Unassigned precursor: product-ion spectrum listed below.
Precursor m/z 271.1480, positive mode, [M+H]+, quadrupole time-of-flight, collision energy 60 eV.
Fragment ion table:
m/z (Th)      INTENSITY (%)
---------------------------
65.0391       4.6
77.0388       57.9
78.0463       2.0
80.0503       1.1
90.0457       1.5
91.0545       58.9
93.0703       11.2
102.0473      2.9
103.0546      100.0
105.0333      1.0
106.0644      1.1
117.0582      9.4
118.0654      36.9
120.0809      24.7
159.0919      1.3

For [M+H]+ the neutral molecule weighs 271.1480 - 1.0073 = 270.1407.
Only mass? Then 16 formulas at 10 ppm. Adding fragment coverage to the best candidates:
C11H16F2N6 +1.0 ppm, 100%
C13H22N2O2S +1.9 ppm, 100%
C14H23O3P +8.3 ppm, 77%
Coverage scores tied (C13H22N2O2S, C11H16F2N6); formula set to C13H22N2O2S (+1.9 ppm, RDBE 4).
My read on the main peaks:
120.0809 C8H10N+, loss of C5H13NO2S
118.0654 C8H8N+, loss of C5H15NO2S
103.0546 C8H7+, loss of C5H16N2O2S
91.0545 C7H7+, loss of C6H16N2O2S; benzyl/tropylium
77.0388 C6H5+, loss of C7H18N2O2S; phenyl
Cleavage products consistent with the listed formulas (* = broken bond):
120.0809 *CC(N)c1ccccc1
118.0654 *CC(N)c1ccccc1
103.0546 *CC(*)c1ccccc1
91.0545 *C(*)c1ccccc1
Everything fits c1cccc(C(N)CNS(=O)(=O)CC(C)CC)c1, a C13H22N2O2S molecule.
